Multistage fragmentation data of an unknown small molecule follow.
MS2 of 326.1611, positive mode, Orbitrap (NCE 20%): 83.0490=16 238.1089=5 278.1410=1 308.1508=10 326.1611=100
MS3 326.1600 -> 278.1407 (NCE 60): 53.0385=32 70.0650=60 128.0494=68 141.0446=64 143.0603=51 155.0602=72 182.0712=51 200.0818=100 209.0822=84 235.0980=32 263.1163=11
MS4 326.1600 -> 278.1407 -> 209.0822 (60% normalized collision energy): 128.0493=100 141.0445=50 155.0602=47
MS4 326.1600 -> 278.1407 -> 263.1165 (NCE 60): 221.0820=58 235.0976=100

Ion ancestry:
C17H20N5O2+ -(CH4O2)-> C16H16N5+ -(C4H7N)-> C12H9N4+
C17H20N5O2+ -(CH4O2)-> C16H16N5+ -(CH3)-> C15H13N5+
1. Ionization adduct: [M+H]+
2. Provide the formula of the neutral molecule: C17H19N5O2
3. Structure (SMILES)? Cc1nc(NCC2(O)CCOC2)c2cnn(-c3ccccc3)c2n1
